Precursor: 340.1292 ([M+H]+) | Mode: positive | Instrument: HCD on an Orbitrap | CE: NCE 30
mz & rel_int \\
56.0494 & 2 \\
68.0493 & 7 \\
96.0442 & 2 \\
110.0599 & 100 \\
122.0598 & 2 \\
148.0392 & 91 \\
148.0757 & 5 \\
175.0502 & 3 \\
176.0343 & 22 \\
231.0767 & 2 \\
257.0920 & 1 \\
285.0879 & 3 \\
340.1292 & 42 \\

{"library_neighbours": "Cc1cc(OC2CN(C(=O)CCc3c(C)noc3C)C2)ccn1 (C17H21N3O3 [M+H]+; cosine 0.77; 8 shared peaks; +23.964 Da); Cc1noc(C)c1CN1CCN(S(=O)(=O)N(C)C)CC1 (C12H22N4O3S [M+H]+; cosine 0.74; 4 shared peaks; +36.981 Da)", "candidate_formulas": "C18H17N3O4 (+0.1 ppm), C12H18N7O3P (+3.1 ppm), C21H16F3N (-4.6 ppm); 32 CHNOPSFCl formulas within 5 ppm", "formula": "C18H17N3O4", "precursor_ion": "C18H18N3O4+", "fragments": "176.0343 C9H6NO3+; 148.0757 C9H10NO+; 148.0392 C8H6NO2+; 110.0599 C6H8NO+; 68.0493 C4H6N+", "groups": "amide; benzene ring; pyridine", "smiles": "Cc1cc(OC2CN(C(=O)Cn3c(=O)oc4ccccc43)C2)ccn1"}
